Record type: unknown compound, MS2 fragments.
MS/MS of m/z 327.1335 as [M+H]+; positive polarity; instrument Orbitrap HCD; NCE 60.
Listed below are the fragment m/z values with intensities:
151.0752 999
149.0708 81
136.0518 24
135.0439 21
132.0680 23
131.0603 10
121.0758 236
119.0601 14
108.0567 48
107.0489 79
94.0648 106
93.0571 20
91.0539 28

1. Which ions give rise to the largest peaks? 151.0752 C9H11O2+, 149.0708 C8H9N2O+, 121.0758 C7H9N2+, 107.0489 C7H7O+, 94.0648 C6H8N+
2. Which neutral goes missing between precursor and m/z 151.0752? C9H8N2O2
3. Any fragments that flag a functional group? 107.0489 = hydroxybenzyl; 91.0539 = benzyl/tropylium
4. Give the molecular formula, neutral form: C18H18N2O4
5. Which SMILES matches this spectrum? COc1ccc(CC(=O)N2CC(=O)Nc3ccccc32)cc1OC
